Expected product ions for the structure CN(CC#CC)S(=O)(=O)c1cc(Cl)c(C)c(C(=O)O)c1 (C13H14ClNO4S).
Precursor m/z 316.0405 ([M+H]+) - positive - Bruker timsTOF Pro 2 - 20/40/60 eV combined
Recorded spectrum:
mz = [77.0394,82.0655,113.0157,130.9723,141.0107,169.0055,197.0119,232.9675,245.9988,264.0099]
I = [23,3,18,3,5,66,11,79,7,100]
CCS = 169.0
